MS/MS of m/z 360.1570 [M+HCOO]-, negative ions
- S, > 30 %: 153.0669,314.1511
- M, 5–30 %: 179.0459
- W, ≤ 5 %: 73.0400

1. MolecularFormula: C17H21N3O3
2. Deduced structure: CCc1ccc(CNC(=O)NCC(=O)NCc2ccco2)cc1
3. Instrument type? Bruker timsTOF Pro 2
4. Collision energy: stepped 20/40/60 eV
5. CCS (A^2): 188.9
